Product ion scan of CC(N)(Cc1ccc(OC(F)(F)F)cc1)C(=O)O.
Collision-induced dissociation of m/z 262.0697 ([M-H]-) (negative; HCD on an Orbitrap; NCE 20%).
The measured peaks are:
**30-100%** 86.024 262.069
**5-30%** 84.990 175.037 245.042
